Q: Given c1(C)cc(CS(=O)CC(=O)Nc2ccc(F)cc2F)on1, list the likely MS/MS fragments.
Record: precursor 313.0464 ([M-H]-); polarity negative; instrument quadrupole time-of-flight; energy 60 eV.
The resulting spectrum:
**ABUNDANT (>30%)** 88.0181 [C6H2N-] 108.0251 [C6H3FN-] 128.0319 [C6H4F2N-]
Collision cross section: 166.6
